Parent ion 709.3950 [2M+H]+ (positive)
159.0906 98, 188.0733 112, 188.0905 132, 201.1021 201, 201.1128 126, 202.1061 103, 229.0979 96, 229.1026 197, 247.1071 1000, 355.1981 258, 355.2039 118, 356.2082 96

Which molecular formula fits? C21H26N2O3
Which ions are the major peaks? 247.1071 C13H15N2O3+, 229.0979 C13H13N2O2+, 201.1021 C12H13N2O+, 159.0906 C10H11N2+
What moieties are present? ester, amide, benzene ring, indole
Identify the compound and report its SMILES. CC(=O)NC(Cc1c[nH]c2ccccc12)C(=O)OCC1CC2CCC1C2
Molecule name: {bicyclo[2.2.1]heptan-2-yl}methyl 2-acetamido-3-(1H-indol-3-yl)propanoate
Which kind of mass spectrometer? Bruker timsTOF Pro 2
Collision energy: 40 eV
Collision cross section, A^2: 280.0
